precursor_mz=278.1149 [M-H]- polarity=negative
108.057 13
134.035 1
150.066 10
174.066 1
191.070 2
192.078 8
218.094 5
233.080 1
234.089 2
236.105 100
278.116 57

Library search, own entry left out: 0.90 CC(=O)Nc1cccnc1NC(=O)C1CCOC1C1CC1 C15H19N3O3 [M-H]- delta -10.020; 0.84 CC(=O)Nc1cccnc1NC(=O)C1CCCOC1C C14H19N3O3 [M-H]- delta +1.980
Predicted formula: C13H17N3O4
Name: rac-(2R,3R)-N-(2-acetamidopyridin-3-yl)-3-methyl-1,4-dioxane-2-carboxamide
What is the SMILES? CC(=O)Nc1ncccc1NC(=O)C1OCCOC1C
MS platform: Bruker timsTOF Pro 2
Which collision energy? 20 eV
CCS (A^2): 164.8
